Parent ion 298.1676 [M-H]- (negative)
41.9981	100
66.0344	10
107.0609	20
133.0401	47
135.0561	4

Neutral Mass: 299.1746
Formula: C16H21N5O
Diagnostic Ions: 41.9981 = cyanate
Groups: urea, pyridine, pyrrolidine, pyrazole
Smiles: N(C(=O)N1CCC(Cc2cnn(C)c2)C1)c1ccnc(C)c1
Instrument: Orbitrap ID-X
Collision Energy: 60% (normalized)
